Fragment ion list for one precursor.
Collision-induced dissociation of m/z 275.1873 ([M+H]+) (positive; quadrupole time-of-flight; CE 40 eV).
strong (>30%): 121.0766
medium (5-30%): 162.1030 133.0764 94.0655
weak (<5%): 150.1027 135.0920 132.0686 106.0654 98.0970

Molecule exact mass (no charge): 274.1794. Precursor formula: C15H23N4O+. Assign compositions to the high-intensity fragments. 162.1030 C9H12N3+; 135.0920 C8H11N2+; 133.0764 C8H9N2+; 132.0686 C8H8N2+; 121.0766 C7H9N2+; 94.0655 C6H8N+. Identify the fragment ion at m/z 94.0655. C6H8N+. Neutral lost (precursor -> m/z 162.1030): C6H11NO. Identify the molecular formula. C15H22N4O. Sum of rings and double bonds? 7. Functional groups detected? amide, tertiary amine, pyridine. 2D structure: Nc1ccnc2c1CN(CC(=O)NCC1CCC1)CC2.
